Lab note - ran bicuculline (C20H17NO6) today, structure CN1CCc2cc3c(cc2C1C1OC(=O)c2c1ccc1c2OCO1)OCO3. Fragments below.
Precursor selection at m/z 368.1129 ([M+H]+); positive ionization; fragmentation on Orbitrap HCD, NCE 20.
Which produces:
149.0596 5
176.0706 2
189.0783 2
190.0862 26
307.0602 51
319.0598 5
325.0706 5
368.1124 100
